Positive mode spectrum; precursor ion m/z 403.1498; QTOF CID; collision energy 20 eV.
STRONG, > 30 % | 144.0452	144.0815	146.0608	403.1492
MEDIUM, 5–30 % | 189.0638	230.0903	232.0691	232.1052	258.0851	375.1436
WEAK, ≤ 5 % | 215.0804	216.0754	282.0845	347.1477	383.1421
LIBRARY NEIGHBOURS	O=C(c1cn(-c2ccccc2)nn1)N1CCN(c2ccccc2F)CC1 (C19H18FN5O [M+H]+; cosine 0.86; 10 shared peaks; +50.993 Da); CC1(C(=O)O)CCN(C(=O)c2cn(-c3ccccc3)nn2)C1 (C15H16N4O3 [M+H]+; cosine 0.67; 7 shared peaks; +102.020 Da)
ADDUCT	[M+H]+
FORMULA	C19H17F3N6O
SMILES	O=C(c1cn(-c2ccccc2)nn1)N1CCN(c2ccc(C(F)(F)F)cn2)CC1
